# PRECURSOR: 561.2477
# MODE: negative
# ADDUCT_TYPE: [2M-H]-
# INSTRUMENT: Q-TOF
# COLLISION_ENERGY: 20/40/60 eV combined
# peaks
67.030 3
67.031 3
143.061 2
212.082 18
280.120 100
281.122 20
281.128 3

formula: C15H15N5O
precursor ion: C30H29N10O2-
smiles: O=C(NCCn1ccnc1)c1cc(-c2ccccc2)[nH]n1
